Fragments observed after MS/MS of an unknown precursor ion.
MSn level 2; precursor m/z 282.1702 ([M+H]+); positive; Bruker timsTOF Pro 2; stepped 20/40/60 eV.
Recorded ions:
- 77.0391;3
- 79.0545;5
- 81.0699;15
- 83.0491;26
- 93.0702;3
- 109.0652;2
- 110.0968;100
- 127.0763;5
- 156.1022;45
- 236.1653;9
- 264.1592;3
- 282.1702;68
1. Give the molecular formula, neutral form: C15H23NO4
2. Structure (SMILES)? O=C(O)C1C2CCCC2CN1C(=O)CCC1CCOC1
